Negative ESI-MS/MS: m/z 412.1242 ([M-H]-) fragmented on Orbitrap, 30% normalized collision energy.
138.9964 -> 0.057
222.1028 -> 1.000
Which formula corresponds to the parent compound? C23H19N5OS. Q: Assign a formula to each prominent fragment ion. 222.1028 C14H12N3-. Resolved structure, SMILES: O=C(Cc1csc(-n2cccc2)n1)NC(c1ccccc1)c1nc2ccccc2[nH]1.
